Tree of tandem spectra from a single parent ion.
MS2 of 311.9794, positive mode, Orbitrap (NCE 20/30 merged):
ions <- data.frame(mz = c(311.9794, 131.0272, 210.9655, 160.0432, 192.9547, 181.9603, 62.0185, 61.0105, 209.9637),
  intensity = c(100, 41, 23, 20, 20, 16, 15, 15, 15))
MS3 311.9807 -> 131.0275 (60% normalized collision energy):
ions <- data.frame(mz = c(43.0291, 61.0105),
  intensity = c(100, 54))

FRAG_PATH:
C11H11BrN3OS+ -(C7H4BrN)-> C4H7N2OS+
1. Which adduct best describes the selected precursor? [M+H]+
2. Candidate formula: C11H10BrN3OS
3. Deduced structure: c1ccc(C=NNC2=NC(=O)C(C)S2)cc1Br
